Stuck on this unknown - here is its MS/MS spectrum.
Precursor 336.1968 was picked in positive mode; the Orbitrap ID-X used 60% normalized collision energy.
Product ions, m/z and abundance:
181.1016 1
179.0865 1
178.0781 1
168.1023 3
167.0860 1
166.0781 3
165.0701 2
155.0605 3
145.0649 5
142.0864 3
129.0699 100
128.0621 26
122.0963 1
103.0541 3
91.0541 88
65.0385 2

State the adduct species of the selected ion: [M+H]+
Molecular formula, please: C22H25NO2
Write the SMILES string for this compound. O=C(O)C1CCCN(CCC=C(c2ccccc2)c2ccccc2)C1
